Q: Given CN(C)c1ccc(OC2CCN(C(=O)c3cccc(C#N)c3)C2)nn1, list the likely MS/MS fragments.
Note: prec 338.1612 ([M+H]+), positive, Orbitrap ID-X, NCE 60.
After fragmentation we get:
44.0493/2 <C2H6N+>; 80.0127/4 <C4H2NO+>; 97.0392/4 <C4H5N2O+>; 111.0675/4; 120.0439/6 <C7H6NO+>; 125.0579/11 <C5H7N3O+>; 130.0284/100 <C8H4NO+>; 130.0394/18 <C7H4N3+>; 140.0814/56 <C6H10N3O+>
